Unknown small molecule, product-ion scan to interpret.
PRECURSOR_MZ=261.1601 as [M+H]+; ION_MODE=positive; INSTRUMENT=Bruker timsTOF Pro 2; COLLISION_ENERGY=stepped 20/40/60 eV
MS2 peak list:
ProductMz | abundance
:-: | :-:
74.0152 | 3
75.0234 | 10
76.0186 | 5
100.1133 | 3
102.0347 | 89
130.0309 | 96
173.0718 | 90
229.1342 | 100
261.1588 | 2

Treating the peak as [M+H]+ leaves a neutral of 261.1601 - 1.0073 = 260.1528 Da.
Candidates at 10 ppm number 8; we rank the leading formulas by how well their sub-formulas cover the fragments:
C15H20N2O2 +1.3 ppm, 100%
C12H21FN2O3 -3.1 ppm, 50%
C8H17FN8O +7.3 ppm, 50%
C10H20F4N2O +6.3 ppm, 26%
The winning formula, C15H20N2O2, shows a +1.3 ppm deviation and RDBE 7.
My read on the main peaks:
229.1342 C14H17N2O+, loss of methanol (CH4O)
173.0718 C10H9N2O+, loss of C5H12O
130.0309 C8H4NO+, loss of C7H17NO
102.0347 C7H4N+, loss of C8H17NO2
75.0234 C6H3+, loss of C9H18N2O2
Proposed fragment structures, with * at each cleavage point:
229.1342 *CCN(CC(C)C)C(=O)c1cccc(C#N)c1
130.0309 *C(=O)c1cccc(C#N)c1
102.0347 *c1cccc(C#N)c1
75.0234 *c1cccc(*)c1
The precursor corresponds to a C15H20N2O2 species with structure N#Cc1cccc(C(=O)N(CCOC)CC(C)C)c1.
